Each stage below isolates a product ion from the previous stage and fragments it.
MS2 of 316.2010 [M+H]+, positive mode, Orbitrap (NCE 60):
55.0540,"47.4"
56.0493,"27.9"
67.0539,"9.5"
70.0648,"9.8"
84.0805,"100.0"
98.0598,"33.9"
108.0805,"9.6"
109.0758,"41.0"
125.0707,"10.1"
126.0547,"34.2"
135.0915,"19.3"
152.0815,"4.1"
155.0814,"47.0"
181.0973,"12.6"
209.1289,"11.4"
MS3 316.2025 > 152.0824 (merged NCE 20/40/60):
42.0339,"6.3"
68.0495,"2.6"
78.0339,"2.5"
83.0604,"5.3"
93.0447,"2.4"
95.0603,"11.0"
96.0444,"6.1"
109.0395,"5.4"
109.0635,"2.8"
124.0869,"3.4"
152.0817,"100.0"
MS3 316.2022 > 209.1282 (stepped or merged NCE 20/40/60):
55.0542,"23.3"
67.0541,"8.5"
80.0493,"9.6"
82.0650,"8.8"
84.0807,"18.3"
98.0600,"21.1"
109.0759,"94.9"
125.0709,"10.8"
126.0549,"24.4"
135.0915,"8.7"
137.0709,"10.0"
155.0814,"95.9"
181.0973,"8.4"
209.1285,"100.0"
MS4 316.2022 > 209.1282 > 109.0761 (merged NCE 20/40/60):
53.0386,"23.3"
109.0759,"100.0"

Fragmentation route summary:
C18H26N3O2+ -(C7H9N)-> C11H17N2O2+ -(C5H8O2)-> C6H9N2+
Formula: C18H25N3O2
Smiles: C1CNC(=O)CC1C(=O)N1CCC(N(C)c2ccccc2)CC1
